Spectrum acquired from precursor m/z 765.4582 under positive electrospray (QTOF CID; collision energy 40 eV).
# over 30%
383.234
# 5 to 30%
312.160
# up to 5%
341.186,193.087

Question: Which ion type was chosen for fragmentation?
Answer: [2M+H]+
Question: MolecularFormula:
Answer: C23H30N2O3
Question: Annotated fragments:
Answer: 383.234 C23H31N2O3+, 312.160 C19H22NO3+, 193.087 C11H13O3+
Question: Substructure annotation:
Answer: amide, methoxy, tertiary amine, benzene ring, pyrrolidine
Question: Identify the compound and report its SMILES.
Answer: c1cc(C)c(NC(=O)c2ccc(OC)cc2OC(C)C)cc1CN1CCCC1
Question: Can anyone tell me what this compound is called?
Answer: 4-methoxy-N-{2-methyl-5-[(pyrrolidin-1-yl)methyl]phenyl}-2-(propan-2-yloxy)benzamide
